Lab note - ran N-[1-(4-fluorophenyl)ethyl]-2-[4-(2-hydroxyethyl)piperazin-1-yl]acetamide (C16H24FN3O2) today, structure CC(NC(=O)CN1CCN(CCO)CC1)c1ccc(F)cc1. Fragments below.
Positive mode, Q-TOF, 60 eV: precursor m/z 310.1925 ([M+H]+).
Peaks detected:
103.0543 999
77.0387 368
123.0609 359
100.0758 251
98.0838 224
70.0650 128
97.0762 99
97.0443 38
102.0464 37
143.1187 37
121.0449 27
101.0384 25
83.0601 25
82.0649 25
112.0996 25
95.0292 24
128.0952 23
